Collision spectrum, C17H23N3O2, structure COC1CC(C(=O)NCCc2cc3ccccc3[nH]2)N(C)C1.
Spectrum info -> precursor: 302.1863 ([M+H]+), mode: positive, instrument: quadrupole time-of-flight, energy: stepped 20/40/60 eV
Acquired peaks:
"82.0657","735"[C5H8N+] "114.0921","999"[C6H12NO+] "115.0550","36"[C9H7+] "117.0708","70" "127.0548","34"[C10H7+] "143.0740","75"[C10H9N+] "144.0817","780"[C10H10N+] "159.1135","571"[C7H15N2O2+] "302.1870","287"[C17H24N3O2+]
